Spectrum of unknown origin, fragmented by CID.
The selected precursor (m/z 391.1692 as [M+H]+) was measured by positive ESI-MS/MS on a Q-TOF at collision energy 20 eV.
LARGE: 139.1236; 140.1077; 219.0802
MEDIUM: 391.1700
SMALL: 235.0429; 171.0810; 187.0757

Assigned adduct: [M+H]+. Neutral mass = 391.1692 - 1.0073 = 390.1619 Da.
Elemental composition C20H26N2O4S (+1.5 ppm, RDBE 9), picked from 118 formulas within 10 ppm.
Consistent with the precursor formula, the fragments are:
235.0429 C12H11O3S+, loss of C8H16N2O
140.1077 C8H14NO+, loss of C12H13NO3S
139.1236 C8H15N2+, loss of C12H12O4S
Our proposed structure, O=S(=O)(NCC(C)N1CCCCC1=O)c1ccc(OCC)c2ccccc12, matches the formula C20H26N2O4S.
